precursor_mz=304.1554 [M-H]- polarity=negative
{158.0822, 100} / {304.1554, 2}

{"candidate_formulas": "C17H23NO4 (-0.1 ppm), C18H24FNS (+4.4 ppm), C7H22ClF2N9 (-9.2 ppm); 17 CHNOPSFCl formulas within 10 ppm", "formula": "C17H23NO4", "groups": "carboxylic acid, amide, benzene ring", "smiles": "CCc1ccc(CC(=O)N(CC(=O)O)C2CCOCC2)cc1", "instrument": "Bruker timsTOF Pro 2", "collision_energy": "20 eV", "ccs": "193.0"}
